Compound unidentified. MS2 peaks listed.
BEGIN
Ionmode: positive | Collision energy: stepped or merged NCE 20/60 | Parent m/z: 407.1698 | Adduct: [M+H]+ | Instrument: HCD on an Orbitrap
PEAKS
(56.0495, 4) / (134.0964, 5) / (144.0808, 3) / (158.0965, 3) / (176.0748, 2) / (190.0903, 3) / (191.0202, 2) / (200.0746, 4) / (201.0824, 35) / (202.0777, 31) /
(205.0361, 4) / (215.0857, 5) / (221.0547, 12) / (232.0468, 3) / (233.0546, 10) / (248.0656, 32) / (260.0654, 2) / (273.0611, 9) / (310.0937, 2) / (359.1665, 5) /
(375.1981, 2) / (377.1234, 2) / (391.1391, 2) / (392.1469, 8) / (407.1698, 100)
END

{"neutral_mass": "406.1627", "fragments": "392.1469 C22H21FN4S+, 273.0611 C13H10FN4S+, 134.0964 C9H12N+", "formula": "C23H23FN4S", "smiles": "CCc1cc(Nc2nc(-c3ccc(-n4cnc(C)c4)c(F)c3)cs2)c(C)cc1C"}
